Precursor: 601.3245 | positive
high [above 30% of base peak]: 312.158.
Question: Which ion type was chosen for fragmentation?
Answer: [2M+Na]+
Question: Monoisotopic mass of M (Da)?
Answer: 289.1678
Question: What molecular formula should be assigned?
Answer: C17H23NO3
Question: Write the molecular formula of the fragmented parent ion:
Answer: C34H46N2NaO6+
Question: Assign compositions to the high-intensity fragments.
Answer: 312.158 C17H23NNaO3+
Question: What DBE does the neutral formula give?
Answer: 7
Question: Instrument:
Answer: Bruker timsTOF Pro 2
Question: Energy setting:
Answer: 60 eV
Question: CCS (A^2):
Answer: 242.1
